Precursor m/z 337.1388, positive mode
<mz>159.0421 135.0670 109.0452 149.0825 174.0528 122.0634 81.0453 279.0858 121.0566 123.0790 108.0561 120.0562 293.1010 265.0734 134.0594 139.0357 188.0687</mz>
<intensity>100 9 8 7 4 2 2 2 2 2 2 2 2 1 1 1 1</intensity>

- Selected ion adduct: [M+H]+
- Neutral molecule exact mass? 336.1310
- Formulas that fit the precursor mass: C19H25ClOS (+0.2 ppm), C15H15F3N6 (+1.5 ppm), C9H17F5N6O2 (-5.3 ppm), C10H24ClF2N4O2P (+6.5 ppm); 65 CHNOPSFCl formulas within 10 ppm
- Formula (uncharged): C15H15F3N6
- Give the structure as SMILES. c1(CN(CC)c2ncnc3c2nnn3C)ccc(C(F)(F)F)cc1
- Instrument: Bruker timsTOF Pro 2
- Collision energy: 40 eV
- Collision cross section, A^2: 176.9
